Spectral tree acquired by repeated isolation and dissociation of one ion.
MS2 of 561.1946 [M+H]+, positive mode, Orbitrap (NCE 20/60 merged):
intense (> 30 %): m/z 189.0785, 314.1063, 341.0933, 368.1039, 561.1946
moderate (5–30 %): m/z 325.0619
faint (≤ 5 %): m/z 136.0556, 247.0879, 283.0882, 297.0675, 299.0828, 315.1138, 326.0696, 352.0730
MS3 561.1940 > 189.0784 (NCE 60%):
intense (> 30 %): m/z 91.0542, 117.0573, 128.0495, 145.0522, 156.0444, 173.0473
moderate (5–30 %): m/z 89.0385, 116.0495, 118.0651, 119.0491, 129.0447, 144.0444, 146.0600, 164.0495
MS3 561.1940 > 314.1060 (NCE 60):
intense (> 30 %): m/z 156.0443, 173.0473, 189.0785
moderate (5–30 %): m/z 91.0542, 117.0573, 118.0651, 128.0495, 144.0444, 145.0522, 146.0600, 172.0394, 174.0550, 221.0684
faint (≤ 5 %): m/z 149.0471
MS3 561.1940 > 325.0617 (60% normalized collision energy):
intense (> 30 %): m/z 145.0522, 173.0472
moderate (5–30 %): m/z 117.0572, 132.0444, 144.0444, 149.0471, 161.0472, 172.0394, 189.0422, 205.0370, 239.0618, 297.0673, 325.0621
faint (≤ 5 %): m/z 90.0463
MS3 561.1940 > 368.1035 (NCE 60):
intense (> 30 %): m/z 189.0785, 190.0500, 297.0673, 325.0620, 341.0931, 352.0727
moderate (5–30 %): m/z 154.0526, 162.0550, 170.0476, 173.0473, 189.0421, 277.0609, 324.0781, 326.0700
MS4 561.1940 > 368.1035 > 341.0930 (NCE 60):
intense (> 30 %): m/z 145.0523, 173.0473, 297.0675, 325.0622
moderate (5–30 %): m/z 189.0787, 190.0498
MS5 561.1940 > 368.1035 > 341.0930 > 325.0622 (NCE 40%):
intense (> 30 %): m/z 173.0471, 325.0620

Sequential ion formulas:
C30H27F2N4O5+ -(C13H12FN2O2)-> C17H15FN2O3+
C30H27F2N4O5+ -(C13H17FN2O)-> C17H10FN2O4+
FORMULA: C30H26F2N4O5
CLASS: Anilides
SMILES: CCOc1cn(-c2ccc(F)cc2C)nc1C(=O)Nc1ccc(Oc2ccnc3cc(OC)c(OC)cc23)c(F)c1
